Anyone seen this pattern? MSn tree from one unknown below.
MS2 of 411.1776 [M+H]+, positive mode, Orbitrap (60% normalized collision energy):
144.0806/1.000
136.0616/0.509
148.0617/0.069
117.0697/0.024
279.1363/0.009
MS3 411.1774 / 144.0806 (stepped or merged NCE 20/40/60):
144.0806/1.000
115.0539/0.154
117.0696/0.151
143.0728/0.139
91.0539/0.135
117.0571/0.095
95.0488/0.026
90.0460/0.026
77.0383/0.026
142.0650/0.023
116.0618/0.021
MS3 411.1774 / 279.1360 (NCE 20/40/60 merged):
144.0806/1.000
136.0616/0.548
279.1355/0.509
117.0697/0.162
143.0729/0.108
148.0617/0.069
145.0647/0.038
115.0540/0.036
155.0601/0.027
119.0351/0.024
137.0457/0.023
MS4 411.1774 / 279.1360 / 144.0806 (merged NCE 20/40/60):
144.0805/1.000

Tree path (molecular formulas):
C20H23N6O4+, minus C10H13N5O4 gives C10H10N+
C20H23N6O4+, minus C5H8O4 gives C15H15N6+, minus C5H5N5 gives C10H10N+
Neutral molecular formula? C20H22N6O4. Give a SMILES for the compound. C(O)C1OC(n2cnc3c(NCCc4c[nH]c5ccccc45)ncnc32)C(O)C1O. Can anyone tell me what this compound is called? A2AR-agonist-1.
